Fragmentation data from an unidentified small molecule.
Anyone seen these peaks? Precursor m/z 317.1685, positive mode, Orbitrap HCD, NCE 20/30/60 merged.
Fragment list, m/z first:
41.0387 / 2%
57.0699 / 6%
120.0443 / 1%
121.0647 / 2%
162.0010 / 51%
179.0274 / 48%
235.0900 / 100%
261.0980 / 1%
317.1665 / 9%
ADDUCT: [M+H]+
FORMULA: C18H24N2OS
GROUPS: thioether, benzene ring, pyrimidine
NAME: 2-(butylsulfanyl)-3-cyclohexylquinazolin-4(3H)-one
SMILES: CCCCSc1nc2ccccc2c(=O)n1C1CCCCC1
